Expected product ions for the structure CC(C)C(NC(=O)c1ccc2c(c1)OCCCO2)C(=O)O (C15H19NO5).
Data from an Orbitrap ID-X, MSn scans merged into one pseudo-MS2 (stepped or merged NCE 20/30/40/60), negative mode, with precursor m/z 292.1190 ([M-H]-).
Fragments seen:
m/z|INTENSITY
41.0030|0.03
108.0216|0.26
121.0293|0.03
149.0605|0.09
248.1290|0.73
292.1184|1.00
